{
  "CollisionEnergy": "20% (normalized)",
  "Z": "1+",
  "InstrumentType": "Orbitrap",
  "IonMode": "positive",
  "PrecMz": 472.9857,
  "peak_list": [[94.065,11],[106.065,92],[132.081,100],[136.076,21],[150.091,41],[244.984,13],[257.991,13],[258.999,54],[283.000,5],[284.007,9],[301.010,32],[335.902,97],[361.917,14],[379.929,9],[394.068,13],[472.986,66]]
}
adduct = [M+H]+
precursor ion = C21H19Br2N2O+
formula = C21H18Br2N2O
groups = alcohol; aniline nitrogen; benzene ring; indole; aryl bromide
smiles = c1(Br)ccc2c(c1)c1cc(Br)ccc1n2CC(O)CNc1ccccc1
name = P7C3
